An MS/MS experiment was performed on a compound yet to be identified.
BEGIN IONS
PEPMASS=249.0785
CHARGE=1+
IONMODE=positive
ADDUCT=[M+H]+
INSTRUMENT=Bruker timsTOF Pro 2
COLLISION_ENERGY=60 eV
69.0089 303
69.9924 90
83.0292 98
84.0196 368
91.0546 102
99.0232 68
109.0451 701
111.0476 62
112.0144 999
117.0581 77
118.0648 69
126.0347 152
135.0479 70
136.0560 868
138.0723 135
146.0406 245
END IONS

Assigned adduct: [M+H]+. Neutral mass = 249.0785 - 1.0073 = 248.0712 Da.
With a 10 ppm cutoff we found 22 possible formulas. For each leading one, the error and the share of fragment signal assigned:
C11H9FN4O2 +1.1 ppm, 100%
C6H12F4N4S -2.6 ppm, 47%
C8H10F2N4O3 -3.5 ppm, 98%
C9H14FN2O3P -5.6 ppm, 58%
C5H11F3N4O4 -8.1 ppm, 47%
Result: C11H9FN4O2 explains the most MS/MS signal at +1.1 ppm, RDBE 9.
How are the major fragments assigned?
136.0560 C8H7FN+, loss of C3H3N3O2
112.0144 C3H2N3O2+, loss of C8H8FN
109.0451 C7H6F+, loss of C4H4N4O2; fluorobenzyl
84.0196 C2H2N3O+, loss of C9H8FNO
69.0089 C2HN2O+, loss of C9H9FN2O
Suggested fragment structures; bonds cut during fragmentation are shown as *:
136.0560 *N1CCc2ccc(F)cc21
112.0144 *C(=O)c1nc(=O)[nH][nH]1
109.0451 *Cc1ccc(F)cc1*
84.0196 *c1nc(=O)[nH][nH]1
Answer: 5-(6-fluoro-2,3-dihydro-1H-indole-1-carbonyl)-2,3-dihydro-1H-1,2,4-triazol-3-one; C11H9FN4O2; O=C(c1nc(=O)[nH][nH]1)N1CCc2ccc(F)cc21
